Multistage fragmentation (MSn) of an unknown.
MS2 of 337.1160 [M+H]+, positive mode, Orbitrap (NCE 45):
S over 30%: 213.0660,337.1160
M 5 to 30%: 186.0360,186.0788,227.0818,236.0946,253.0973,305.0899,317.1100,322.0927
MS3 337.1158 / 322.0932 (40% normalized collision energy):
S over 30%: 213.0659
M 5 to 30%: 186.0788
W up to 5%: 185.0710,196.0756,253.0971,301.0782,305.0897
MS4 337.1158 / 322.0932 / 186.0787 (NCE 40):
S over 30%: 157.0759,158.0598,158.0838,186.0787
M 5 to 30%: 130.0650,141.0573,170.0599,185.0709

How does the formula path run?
C17H16F3N2O2+, minus CH3 gives C16H13F3N2O2+, minus C5H3F3O gives C11H10N2O+
{"formula": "C17H15F3N2O2", "smiles": "COc1ccc(-c2cccnc2)cc1NC(=O)C1(C(F)(F)F)CC1"}
